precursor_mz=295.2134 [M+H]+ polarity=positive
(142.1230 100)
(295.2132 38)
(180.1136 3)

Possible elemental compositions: C8H26N10S (-0.5 ppm), C15H26N4O2 (+1.9 ppm), C14H30O6 (+6.4 ppm); 9 CHNOPSFCl formulas within 10 ppm. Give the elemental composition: C15H26N4O2. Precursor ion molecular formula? C15H27N4O2+. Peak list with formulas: 180.1136 C9H14N3O+; 142.1230 C8H16NO+. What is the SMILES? Cc1nn(C)c(C)c1NC(=O)C(C)N1CC(C)OC(C)C1. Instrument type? Bruker timsTOF Pro 2. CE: 20 eV. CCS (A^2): 172.9.
